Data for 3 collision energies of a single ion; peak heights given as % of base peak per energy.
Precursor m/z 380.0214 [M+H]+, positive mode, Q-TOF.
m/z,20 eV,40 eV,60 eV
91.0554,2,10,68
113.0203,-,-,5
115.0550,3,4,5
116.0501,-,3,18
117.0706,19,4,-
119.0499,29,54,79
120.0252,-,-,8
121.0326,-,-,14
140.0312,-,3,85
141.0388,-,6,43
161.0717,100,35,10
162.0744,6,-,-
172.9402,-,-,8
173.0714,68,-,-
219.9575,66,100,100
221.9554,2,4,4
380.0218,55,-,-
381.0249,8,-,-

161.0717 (C9H9N2O+) is most intense at low collision energy but is overtaken by 219.9575 (C7H5BrF2N+) at high collision energy.
FORMULA	C16H12BrF2N3O
NAME	2-bromo-4,6-difluoro-N-{[5-(2-methylphenyl)-1,3,4-oxadiazol-2-yl]methyl}aniline
SMILES	Cc1ccccc1-c1nnc(CNc2c(F)cc(F)cc2Br)o1
